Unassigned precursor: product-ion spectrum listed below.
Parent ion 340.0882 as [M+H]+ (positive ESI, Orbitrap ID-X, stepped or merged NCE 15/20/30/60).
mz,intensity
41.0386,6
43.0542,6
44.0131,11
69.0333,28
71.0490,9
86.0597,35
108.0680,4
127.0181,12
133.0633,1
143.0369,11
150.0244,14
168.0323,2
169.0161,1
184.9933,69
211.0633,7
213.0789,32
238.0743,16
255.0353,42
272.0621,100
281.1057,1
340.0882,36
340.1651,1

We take [M+H]+, so the intact neutral weighs 340.0882 - 1.0073 = 339.0809 Da.
Mass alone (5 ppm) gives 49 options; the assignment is C15H18ClN3O2S, error +0.3 ppm, RDBE 8.
Consistent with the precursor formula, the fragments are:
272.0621 C11H15ClN3OS+, loss of C4H4O
255.0353 C11H12ClN2OS+, loss of C4H7NO
213.0789 C10H14ClN2O+, loss of C5H5NOS
184.9933 C7H6ClN2S+, loss of C8H13NO2
86.0597 C4H8NO+, loss of C11H11ClN2OS
Substructure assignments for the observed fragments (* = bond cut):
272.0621 *NC(=S)Nc1cc(NC(=O)CCC)ccc1Cl
255.0353 *C(=S)Nc1cc(NC(=O)CCC)ccc1Cl
213.0789 *Nc1cc(NC(=O)CCC)ccc1Cl
86.0597 *NC(=O)CCC
Result: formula C15H18ClN3O2S, SMILES Clc1ccc(NC(=O)CCC)cc1NC(=S)NC(=O)C1CC1
